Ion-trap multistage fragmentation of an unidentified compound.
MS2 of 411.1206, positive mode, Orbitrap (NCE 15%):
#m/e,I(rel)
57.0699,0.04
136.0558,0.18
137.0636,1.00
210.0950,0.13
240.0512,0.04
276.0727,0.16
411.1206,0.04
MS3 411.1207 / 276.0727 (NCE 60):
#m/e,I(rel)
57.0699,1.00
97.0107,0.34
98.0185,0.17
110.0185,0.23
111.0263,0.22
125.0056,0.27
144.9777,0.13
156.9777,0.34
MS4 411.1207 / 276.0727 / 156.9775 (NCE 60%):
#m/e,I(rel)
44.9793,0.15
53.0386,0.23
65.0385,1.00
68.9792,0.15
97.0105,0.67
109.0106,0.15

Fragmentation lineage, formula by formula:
C19H24FN2O3S2+, minus C8H6FN gives C11H18NO3S2+, minus C5H13NO2 gives C6H5OS2+
Adduct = [M+H]+
Formula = C19H23FN2O3S2
Smiles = CC(C)(C)C(=O)NCCc1ccc(S(=O)(=O)N2CCc3cc(F)ccc32)s1
